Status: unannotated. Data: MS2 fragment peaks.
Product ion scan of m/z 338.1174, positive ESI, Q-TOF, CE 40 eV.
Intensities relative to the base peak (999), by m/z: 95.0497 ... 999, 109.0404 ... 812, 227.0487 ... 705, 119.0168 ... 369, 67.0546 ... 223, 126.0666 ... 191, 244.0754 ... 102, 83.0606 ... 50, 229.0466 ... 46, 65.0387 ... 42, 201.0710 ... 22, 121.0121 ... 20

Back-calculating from [M+H]+, 338.1174 - 1.0073 yields a neutral mass of 337.1101 Da.
68 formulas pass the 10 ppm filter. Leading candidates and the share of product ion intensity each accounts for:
C13H13F2N7O2 +0.7 ppm, 99%
C14H17FN5O2P -0.8 ppm, 99%
C15H19N3O4S +1.5 ppm, 100%
C12H20FN3O5S -1.9 ppm, 100%
C13H24NO5PS -3.4 ppm, 99%
Fragment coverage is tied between C15H19N3O4S and C12H20FN3O5S; the assignment is C15H19N3O4S (+1.5 ppm, RDBE 8).
Which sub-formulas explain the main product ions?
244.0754 C9H14N3O3S+, loss of C6H6O
227.0487 C9H11N2O3S+, loss of C6H9NO
126.0666 C5H8N3O+, loss of C10H12O3S
119.0168 C4H7O2S+, loss of C11H13N3O2
109.0404 C5H5N2O+, loss of C10H15NO3S
95.0497 C6H7O+, loss of C9H13N3O3S
83.0606 C4H7N2+, loss of C11H13NO4S
67.0546 C5H7+, loss of C10H13N3O4S
65.0387 C5H5+, loss of C10H15N3O4S
Product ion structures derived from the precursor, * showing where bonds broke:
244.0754 *NC(=O)c1cnn(C2CCS(=O)(=O)C2)c1C
227.0487 *C(=O)c1cnn(C2CCS(=O)(=O)C2)c1C
126.0666 *NC(=O)c1cnn(*)c1C
119.0168 *C1CCS(=O)(=O)C1
Our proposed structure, c1(CCNC(=O)c2cnn(C3CCS(=O)(=O)C3)c2C)ccco1, matches the formula C15H19N3O4S.
